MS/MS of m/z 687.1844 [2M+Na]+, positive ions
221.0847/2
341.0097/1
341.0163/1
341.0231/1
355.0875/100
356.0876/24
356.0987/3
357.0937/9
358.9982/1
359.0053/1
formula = C17H14F2N2O3
rdbe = 11
instrument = Bruker timsTOF Pro 2
collision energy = 40 eV
ccs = 237.9
